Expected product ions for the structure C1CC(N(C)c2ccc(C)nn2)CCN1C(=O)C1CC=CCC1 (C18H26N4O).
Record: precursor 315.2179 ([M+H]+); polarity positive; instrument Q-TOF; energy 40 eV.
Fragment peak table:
81.070 : 100 C6H9+ / 124.087 : 90 C6H10N3+ /
84.081 : 71 C5H10N+ / 79.054 : 19 C6H7+ /
207.161 : 13 C11H19N4+ / 136.087 : 5 C7H10N3+ /
82.065 : 5 C5H8N+ / 95.060 : 4 C5H7N2+
